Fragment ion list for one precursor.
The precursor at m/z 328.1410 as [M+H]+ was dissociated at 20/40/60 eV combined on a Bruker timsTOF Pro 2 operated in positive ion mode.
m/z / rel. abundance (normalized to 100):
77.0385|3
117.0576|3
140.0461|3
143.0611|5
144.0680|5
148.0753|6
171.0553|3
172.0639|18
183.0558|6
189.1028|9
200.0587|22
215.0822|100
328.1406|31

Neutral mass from [M+H]+: 328.1410 - 1.0073 = 327.1337 Da.
Mass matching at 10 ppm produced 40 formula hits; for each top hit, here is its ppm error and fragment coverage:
C13H18FN5O4 -1.7 ppm, 95%
C16H17N5O3 +1.8 ppm, 100%
C10H18N9O2P +4.9 ppm, 100%
Parsimony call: C16H17N5O3 (+1.8 ppm, RDBE 11) beats C10H18N9O2P, which covers the fragments equally but needs more heteroatom kinds.
Product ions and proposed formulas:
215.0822 C12H11N2O2+, loss of C4H7N3O
189.1028 C11H13N2O+, loss of C5H5N3O2
183.0558 C11H7N2O+, loss of C5H11N3O2
144.0680 C9H8N2+, loss of C7H10N3O3
143.0611 C9H7N2+, loss of C7H11N3O3
Solution: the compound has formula C16H17N5O3 and SMILES COc1ccccc1-n1ncc(C(=O)N(C)Cc2ncon2)c1C.
